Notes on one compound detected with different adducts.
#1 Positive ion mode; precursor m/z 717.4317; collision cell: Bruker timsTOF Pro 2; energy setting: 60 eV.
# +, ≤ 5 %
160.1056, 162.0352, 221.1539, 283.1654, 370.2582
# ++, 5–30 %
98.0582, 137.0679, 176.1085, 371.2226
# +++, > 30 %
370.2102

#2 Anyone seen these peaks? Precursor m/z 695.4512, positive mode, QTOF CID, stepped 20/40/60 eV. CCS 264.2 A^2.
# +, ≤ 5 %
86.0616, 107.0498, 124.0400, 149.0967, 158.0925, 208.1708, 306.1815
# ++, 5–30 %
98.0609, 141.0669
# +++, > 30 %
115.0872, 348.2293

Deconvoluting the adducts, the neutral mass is 347.2212 from 717.4317 as [2M+Na]+; 347.2220 from 695.4512 as [2M+H]+.
{"formula": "C19H29N3O3", "fragments": "from the [2M+Na]+ precursor, 370.2102 C19H29N3NaO3+; 176.1085 C11H14NO+; 137.0679 C5H10N2NaO+", "smiles": "CC(CCc1ccc(OC(C)C)cc1)NC(=O)N1CCC(C(N)=O)C1", "name": "N1-{4-[4-(propan-2-yloxy)phenyl]butan-2-yl}pyrrolidine-1,3-dicarboxamide"}
